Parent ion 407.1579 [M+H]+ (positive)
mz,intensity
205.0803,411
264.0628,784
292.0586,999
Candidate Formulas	C19H26N4O2S2 (+2.2 ppm), C13H28F2N4O4S2 (-3.4 ppm), C14H24FN6O5P (-5.8 ppm), C12H31N4O5PS2 (+8.1 ppm); 160 CHNOPSFCl formulas within 10 ppm
Formula	C19H26N4O2S2
Fragments	292.0586 C13H14N3OS2+; 264.0628 C12H14N3S2+; 205.0803 C11H13N2S+
Smiles	CC1CCc2c(sc3nc(SCC(=O)N4CC(C)OC(C)C4)nc(N)c23)C1
Instrument	Bruker timsTOF Pro 2
Collision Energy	40 eV
Ccs	200.8
